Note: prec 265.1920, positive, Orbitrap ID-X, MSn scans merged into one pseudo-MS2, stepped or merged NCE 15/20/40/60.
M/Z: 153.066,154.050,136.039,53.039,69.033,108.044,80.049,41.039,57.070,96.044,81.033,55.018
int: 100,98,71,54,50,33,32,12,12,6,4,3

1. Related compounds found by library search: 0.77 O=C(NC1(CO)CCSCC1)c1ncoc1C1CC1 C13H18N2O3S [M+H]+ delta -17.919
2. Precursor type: [M+H]+
3. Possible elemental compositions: C8H24N8S (+1.0 ppm), C13H29O3P (-2.7 ppm), C14H29ClO2 (-3.3 ppm), C15H24N2O2 (+3.6 ppm); 5 CHNOPSFCl formulas within 5 ppm
4. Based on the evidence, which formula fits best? C15H24N2O2
5. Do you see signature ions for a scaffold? 57.070 = butyl cation
6. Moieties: amide
7. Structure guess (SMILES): CC(C)(C)CC(C)(C)NC(=O)c1ncoc1C1CC1
